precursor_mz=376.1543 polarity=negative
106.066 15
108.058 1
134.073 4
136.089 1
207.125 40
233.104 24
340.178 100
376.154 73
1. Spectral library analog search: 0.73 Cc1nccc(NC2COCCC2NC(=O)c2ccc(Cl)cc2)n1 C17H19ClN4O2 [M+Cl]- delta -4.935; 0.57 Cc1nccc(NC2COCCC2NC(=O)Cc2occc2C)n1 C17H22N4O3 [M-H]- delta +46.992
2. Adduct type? [M+Cl]-
3. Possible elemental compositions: C18H23N5O2 (-0.8 ppm), C9H25FN9O2P (-1.1 ppm), C16H22F3N5 (+6.4 ppm); 29 CHNOPSFCl formulas within 10 ppm
4. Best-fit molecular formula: C18H23N5O2
5. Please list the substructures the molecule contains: amide; pyridine; pyrimidine
6. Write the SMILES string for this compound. Cc1nccc(NC2COCCC2NC(=O)Cc2cccnc2C)n1
7. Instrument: Bruker timsTOF Pro 2
8. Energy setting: 20/40/60 eV combined
9. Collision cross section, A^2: 190.5
